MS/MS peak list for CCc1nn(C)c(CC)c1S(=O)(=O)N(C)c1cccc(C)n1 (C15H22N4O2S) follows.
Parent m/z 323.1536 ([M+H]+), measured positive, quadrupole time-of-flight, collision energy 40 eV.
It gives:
mz: [70.0652,93.0576,94.0655,109.0763,121.0764,122.0840,137.1076,201.0697]
intensity: [0.46,1.00,0.98,0.31,0.91,0.91,0.37,0.73]
annotation: [null,"C6H7N+","C6H8N+","C6H9N2+","C7H9N2+","C7H10N2+","C8H13N2+","C8H13N2O2S+"]
CCS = 171.2
